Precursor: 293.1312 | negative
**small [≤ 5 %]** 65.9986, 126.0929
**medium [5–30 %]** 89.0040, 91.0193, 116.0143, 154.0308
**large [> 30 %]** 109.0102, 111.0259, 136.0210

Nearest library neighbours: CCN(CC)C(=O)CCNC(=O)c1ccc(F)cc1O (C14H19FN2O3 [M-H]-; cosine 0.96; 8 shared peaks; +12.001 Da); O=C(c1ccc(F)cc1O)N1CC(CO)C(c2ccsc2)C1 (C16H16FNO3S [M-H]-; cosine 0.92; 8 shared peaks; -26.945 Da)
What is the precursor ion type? [M-H]-
Calc. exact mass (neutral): 294.1380
Molecular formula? C15H19FN2O3
What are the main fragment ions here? 154.0308 C7H5FNO2-, 136.0210 C7H3FNO-, 116.0143 C7H2NO-, 111.0259 C6H4FO-, 109.0102 C6H2FO-, 91.0193 C6H3O-
Structure, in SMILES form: O=C(CCNC(=O)c1ccc(F)cc1O)NC1CCCC1
Which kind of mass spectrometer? Bruker timsTOF Pro 2
Energy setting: 60 eV
Collision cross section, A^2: 166.5
